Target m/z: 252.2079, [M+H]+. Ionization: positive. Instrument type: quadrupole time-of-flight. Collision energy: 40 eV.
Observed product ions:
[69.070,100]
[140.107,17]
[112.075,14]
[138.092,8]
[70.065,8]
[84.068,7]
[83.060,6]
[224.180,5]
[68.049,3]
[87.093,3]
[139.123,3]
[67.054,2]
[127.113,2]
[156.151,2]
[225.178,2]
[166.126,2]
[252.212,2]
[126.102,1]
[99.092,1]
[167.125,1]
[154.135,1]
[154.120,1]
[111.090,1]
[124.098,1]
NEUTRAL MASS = 251.1998
DIAGNOSTIC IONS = 70.065 = pyrrolinium (proline/pyrrolidine immonium)
FORMULA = C14H25N3O
RDBE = 4
GROUPS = amide; secondary amine; tertiary amine; piperazine; pyrrolidine
SMILES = CC1(C(=O)N2CCN(C3CCNC3)CC2)CCC1
